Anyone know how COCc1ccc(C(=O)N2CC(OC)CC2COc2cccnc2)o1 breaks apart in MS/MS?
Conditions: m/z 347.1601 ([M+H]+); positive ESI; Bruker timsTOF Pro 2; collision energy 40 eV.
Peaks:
252.1237:100 "C13H18NO4+" / 139.0395:57 "C7H7O3+" / 111.0446:15 "C6H7O2+" / 221.1053:13 / 152.0704:3 "C8H10NO2+" / 220.0982:3 "C12H14NO3+" / 137.0600:3 / 180.0662:3 "C9H10NO3+"
Collision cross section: 256.9
